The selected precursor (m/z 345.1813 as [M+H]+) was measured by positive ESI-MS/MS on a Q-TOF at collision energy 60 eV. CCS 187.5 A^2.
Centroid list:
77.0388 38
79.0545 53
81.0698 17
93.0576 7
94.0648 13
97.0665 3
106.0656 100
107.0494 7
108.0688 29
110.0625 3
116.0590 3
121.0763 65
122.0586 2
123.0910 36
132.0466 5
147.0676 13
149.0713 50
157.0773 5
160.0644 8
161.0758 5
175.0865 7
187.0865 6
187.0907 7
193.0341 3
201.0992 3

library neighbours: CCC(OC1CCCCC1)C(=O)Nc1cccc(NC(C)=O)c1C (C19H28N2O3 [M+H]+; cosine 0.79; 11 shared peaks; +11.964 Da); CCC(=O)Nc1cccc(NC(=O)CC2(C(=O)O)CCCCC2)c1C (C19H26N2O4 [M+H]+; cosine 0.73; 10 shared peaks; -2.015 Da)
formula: C19H24N2O4
diagnostic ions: 77.0388 = phenyl
smiles: OC(=O)C1CC=CCC1C(=O)Nc1cccc(NC(=O)CCC)c1C
